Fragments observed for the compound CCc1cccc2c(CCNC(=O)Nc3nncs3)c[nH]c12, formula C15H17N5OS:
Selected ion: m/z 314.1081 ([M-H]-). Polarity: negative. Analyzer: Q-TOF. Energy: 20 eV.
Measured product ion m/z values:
intense: [99.998 [C2H2N3S-], 187.124 [C12H15N2-]]
moderate: [213.103 [C13H13N2O-], 255.125, 314.108 [C15H16N5OS-]]
Collision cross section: 180.2
